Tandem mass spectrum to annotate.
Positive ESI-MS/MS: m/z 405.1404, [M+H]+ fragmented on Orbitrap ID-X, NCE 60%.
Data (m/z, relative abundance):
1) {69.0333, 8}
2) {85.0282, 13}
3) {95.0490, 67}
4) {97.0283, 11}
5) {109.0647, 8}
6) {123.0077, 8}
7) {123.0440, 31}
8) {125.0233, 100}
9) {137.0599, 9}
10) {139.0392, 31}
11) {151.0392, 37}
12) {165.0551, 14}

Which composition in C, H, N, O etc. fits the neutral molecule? C17H24O11
Structure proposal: COC(=O)C1=COC(OC2OC(CO)C(O)C(O)C2O)C2C(C)CC(=O)C12O
Structure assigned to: Hastatoside
What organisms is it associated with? Verbena officinalis, Penstemon secundiflorus, Verbena hastata, Penstemon nitidus and 2 more
